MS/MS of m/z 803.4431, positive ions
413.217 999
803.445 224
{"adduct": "[2M+Na]+", "formula": "C20H30N4O4", "instrument": "Bruker timsTOF Pro 2", "collision_energy": "20 eV", "ccs": "288.1"}
